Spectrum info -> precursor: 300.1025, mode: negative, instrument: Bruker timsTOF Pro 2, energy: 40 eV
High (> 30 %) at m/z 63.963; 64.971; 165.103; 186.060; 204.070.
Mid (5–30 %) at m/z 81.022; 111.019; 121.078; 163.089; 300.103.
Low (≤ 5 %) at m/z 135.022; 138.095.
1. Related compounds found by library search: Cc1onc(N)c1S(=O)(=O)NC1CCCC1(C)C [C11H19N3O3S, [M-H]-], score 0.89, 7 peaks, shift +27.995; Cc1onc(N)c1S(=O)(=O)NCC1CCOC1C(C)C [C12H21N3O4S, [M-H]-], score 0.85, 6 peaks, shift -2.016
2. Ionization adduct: [M-H]-
3. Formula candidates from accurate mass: C12H19N3O4S (+0.5 ppm), C15H16ClN5 (+1.2 ppm), C20H15NO2 (-1.7 ppm), C7H20ClN7O2S (+3.3 ppm); 42 CHNOPSFCl formulas within 10 ppm
4. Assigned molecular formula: C12H19N3O4S
5. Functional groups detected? sulfonamide
6. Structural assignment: Cc1onc(N)c1S(=O)(=O)NCCC1CC2CCC1O2
